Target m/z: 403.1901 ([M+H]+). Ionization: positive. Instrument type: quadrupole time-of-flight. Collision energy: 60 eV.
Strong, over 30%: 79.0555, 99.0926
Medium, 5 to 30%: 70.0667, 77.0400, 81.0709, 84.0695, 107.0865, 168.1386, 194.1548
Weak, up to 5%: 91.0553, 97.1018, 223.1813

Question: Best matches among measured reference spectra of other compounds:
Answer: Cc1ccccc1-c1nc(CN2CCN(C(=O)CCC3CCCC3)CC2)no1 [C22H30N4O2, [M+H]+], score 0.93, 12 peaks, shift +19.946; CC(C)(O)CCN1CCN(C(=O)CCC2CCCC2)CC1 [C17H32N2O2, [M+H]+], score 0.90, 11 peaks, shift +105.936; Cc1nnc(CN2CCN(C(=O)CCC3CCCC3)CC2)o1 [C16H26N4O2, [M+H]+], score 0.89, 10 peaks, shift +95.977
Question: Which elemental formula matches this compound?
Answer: C21H27ClN4O2
Question: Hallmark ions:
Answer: 77.0400 = phenyl
Question: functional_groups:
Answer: amide; tertiary amine; benzene ring; piperazine; pyrimidine; aryl chloride
Question: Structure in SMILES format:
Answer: O=C(CCC1CCCC1)N1CCN(Cc2nc3ccc(Cl)cc3c(=O)[nH]2)CC1
